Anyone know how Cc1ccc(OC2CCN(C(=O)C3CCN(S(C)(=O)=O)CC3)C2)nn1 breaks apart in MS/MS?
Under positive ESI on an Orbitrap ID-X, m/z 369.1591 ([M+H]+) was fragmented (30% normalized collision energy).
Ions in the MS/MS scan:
strong (>30%): 70.0649 [C4H8N+] 162.0582 [C6H12NO2S+]
medium (5-30%): 111.0551 [C5H7N2O+] 163.0865 [C9H11N2O+] 190.0531 [C7H12NO3S+] 259.1110 [C11H19N2O3S+]
weak (<5%): 180.1131 [C9H14N3O+] 369.1588 [C16H25N4O4S+]
